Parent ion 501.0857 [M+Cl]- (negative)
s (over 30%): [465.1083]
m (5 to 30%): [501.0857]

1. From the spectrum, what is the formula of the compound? C22H21F3N2O4S
2. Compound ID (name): Esaxerenone
3. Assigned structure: Cc1c(C(=O)Nc2ccc(S(C)(=O)=O)cc2)cn(CCO)c1-c1ccccc1C(F)(F)F
4. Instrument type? Orbitrap ID-X
5. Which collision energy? NCE 20
